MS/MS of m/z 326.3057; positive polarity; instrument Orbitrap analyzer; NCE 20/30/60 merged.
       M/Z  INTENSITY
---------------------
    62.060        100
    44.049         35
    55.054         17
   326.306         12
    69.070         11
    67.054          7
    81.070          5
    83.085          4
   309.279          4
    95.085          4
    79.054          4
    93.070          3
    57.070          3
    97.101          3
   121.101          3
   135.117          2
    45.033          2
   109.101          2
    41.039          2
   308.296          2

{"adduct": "[M+H]+", "formula": "C20H39NO2", "diagnostic_ions": "57.070 = butyl cation", "class": "Amines", "groups": "amide, alcohol, long alkyl chain", "name": "n-oleoylethanolamine", "smiles": "O=C(CCCCCCCC=CCCCCCCCC)NCCO"}
